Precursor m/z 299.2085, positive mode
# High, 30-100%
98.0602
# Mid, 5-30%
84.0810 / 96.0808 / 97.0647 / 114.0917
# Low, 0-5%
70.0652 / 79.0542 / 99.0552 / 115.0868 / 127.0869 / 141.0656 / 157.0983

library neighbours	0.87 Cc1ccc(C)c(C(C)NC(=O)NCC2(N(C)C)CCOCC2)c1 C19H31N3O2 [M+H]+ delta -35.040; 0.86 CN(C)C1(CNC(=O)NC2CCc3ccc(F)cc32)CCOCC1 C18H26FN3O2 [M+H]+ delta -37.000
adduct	[M+H]+
neutral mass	298.2005
formula	C14H26N4O3
fragments	157.0983 C7H13N2O2+, 127.0869 C6H11N2O+, 115.0868 C5H11N2O+, 114.0917 C6H12NO+, 98.0602 C5H8NO+, 97.0647 C6H9O+, 96.0808 C6H10N+, 84.0810 C5H10N+
smiles	CN1CC(NC(=O)NCC2(N(C)C)CCOCC2)CC1=O
instrument	Bruker timsTOF Pro 2
collision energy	40 eV
ccs	171.4
